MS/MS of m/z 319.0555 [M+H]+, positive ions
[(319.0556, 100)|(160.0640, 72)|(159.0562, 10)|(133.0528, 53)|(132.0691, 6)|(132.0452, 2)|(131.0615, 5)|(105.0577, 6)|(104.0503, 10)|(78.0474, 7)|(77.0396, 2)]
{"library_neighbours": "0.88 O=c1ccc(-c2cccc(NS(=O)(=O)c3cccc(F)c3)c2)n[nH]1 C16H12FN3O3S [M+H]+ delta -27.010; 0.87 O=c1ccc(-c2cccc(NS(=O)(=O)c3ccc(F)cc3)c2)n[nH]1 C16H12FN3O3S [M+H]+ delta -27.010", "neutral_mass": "318.0474", "candidate_formulas": "C8H11FN8OS2 (+0.3 ppm), C15H11FN2O3S (+2.5 ppm), C16H4F2N6 (+5.3 ppm), C10H15ClF3N2O2P (-9.3 ppm), C15H8F2N2O4 (+9.5 ppm); 90 CHNOPSFCl formulas within 10 ppm", "formula": "C15H11FN2O3S", "smiles": "O=S(=O)(Nc1cccc(-c2ncco2)c1)c1cccc(F)c1", "instrument": "Bruker timsTOF Pro 2", "collision_energy": "stepped 20/40/60 eV", "ccs": "172.4"}
